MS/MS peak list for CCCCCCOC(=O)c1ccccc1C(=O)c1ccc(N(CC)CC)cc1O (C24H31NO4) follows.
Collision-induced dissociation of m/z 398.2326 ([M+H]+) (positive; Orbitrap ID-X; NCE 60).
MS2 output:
121.028 74 C7H5O2+
149.023 999 C8H5O3+
240.103 38 C15H14NO2+
252.066 21 C15H10NO3+
266.082 24 C16H12NO3+
